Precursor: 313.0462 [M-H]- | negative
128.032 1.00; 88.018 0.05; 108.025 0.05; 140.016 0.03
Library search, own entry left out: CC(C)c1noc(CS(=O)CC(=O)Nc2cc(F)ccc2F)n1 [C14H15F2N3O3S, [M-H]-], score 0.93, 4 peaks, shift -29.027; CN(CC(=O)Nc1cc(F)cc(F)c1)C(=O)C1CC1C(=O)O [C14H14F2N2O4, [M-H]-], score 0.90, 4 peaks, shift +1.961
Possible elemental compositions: C13H12F2N2O3S (-0.6 ppm), C9H11N6O5P (+2.0 ppm), C8H16ClN4O5P (-3.8 ppm), C13H12F6S (-9.3 ppm); 84 CHNOPSFCl formulas within 10 ppm
So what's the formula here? C13H12F2N2O3S
Determine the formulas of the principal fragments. 128.032 C6H4F2N-; 108.025 C6H3FN-; 88.018 C6H2N-
Annotated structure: Cc1cc(CS(=O)CC(=O)Nc2ccc(F)cc2F)on1
Compound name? N-(2,4-difluorophenyl)-2-[(3-methyl-1,2-oxazol-5-yl)methanesulfinyl]acetamide
Instrument: Bruker timsTOF Pro 2
Which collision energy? stepped 20/40/60 eV
Collision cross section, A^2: 166.6
